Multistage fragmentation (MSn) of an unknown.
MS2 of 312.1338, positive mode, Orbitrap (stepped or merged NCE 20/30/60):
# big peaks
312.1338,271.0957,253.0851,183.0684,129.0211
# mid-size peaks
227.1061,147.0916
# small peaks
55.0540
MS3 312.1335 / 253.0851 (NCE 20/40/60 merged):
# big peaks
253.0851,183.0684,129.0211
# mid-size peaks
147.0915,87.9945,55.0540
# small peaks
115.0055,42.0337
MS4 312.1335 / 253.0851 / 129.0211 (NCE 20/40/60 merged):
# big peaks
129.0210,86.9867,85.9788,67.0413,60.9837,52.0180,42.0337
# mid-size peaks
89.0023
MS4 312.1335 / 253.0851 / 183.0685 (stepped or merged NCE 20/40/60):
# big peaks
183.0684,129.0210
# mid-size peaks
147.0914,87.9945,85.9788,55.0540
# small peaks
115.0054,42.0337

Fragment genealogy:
C12H19ClN7O+, minus CH5N3 gives C11H14ClN4O+
- Adduct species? [M+H]+
- What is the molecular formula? C12H18ClN7O
- Ontology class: Organoheterocyclic compounds > Diazines > Pyrazines
- Structure, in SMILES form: NC(N)=NC(=O)c1nc(Cl)c(N2CCCCCC2)nc1N
- Compound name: n,n-hexamethyleneamiloride
